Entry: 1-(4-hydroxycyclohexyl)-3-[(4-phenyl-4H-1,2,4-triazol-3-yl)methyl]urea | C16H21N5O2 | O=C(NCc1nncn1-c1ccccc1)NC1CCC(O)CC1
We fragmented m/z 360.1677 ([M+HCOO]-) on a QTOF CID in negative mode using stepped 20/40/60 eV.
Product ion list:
strong (>30%): 173.084 [C9H9N4-]
medium (5-30%): 92.051 [C6H6N-] 314.161 [C16H20N5O2-]
weak (<5%): 81.034 [C5H5O-] 117.045 360.168
CCS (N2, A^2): 183.7
